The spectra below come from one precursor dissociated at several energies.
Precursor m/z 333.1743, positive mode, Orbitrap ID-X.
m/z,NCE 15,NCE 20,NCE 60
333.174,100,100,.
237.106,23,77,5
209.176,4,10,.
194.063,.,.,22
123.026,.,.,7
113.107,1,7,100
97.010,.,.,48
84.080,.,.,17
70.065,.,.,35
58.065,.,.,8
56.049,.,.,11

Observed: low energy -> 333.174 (C17H25N4OS+) base peak; high energy -> 113.107 (C6H13N2+) base peak.
{"adduct": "[M+H]+", "fragments": "237.106 C12H17N2OS+; 209.176 C11H21N4+; 194.063 C10H12NOS+; 113.107 C6H13N2+; 97.010 C5H5S+; 84.080 C5H10N+; 70.065 C4H8N+; 56.049 C3H6N+", "formula": "C17H24N4OS", "smiles": "Cc1cc(C)n(CCN2CCN(C(=O)Cc3cccs3)CC2)n1"}
